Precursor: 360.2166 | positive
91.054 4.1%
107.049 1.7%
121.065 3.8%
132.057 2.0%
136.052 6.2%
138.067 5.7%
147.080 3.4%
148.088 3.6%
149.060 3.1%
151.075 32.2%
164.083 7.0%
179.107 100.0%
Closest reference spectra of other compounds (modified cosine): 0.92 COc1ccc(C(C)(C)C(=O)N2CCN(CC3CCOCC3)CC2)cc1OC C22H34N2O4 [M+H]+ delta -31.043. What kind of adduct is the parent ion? [M+NH4]+. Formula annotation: C21H26O4. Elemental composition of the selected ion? C21H30NO4+. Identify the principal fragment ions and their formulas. 179.107 C11H15O2+; 164.083 C10H12O2+; 151.075 C9H11O2+; 138.067 C8H10O2+; 136.052 C8H8O2+. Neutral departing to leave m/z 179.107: C10H15NO2. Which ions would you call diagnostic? 121.065 = methoxybenzyl, 91.054 = benzyl/tropylium. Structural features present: methoxy; benzene ring. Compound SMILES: C=CCc1ccc(OC(C)Cc2ccc(OC)c(OC)c2)c(OC)c1. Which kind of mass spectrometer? Orbitrap ID-X. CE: NCE 15/20/60 merged.
